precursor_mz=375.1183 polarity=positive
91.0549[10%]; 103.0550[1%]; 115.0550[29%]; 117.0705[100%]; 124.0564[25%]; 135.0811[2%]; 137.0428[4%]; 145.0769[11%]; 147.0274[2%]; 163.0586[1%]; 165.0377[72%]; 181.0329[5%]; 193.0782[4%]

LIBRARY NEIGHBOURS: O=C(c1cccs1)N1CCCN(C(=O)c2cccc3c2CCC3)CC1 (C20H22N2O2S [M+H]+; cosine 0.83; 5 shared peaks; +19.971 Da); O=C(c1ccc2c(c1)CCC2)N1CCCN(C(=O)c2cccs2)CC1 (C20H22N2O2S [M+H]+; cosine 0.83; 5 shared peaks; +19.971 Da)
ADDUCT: [M+H]+
NEUTRAL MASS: 374.1100
CANDIDATE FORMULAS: C19H19FN2O3S (+2.6 ppm), C11H15FN8O6 (+3.1 ppm), C11H23FN4O5S2 (+4.4 ppm), C12H20ClN8O2P (-6.7 ppm); 136 CHNOPSFCl formulas within 10 ppm
FORMULA: C19H19FN2O3S
SMILES: O=C1C(NS(=O)(=O)c2ccc3c(c2)CCC3)CCN1c1ccccc1F
INSTRUMENT: Bruker timsTOF Pro 2
COLLISION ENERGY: 40 eV
CCS: 188.6
